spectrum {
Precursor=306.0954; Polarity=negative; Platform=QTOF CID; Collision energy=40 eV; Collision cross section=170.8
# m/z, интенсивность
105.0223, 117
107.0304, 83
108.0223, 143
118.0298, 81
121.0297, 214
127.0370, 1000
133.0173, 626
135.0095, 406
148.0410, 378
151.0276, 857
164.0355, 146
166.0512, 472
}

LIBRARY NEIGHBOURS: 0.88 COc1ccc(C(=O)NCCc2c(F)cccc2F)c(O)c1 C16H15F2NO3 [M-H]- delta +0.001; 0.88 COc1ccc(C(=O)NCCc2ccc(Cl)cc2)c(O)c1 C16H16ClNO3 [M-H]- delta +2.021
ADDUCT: [M-H]-
FORMULA: C16H15F2NO3
GROUPS: amide, phenol, methoxy, benzene ring, aryl fluoride
SMILES: c1(F)c(F)cccc1CCNC(=O)c1ccc(OC)cc1O
